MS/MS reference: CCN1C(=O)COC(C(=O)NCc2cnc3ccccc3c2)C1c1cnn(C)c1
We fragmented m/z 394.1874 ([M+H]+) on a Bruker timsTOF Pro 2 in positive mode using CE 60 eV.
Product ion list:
86.061 5
94.053 6
95.061 37
107.060 4
109.076 21
111.056 5
115.054 58
122.048 4
123.055 8
125.071 14
129.058 5
130.065 7
135.055 4
139.051 4
140.050 5
142.065 100
143.073 76
157.076 15
159.092 7
185.071 36
Collision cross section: 191.3
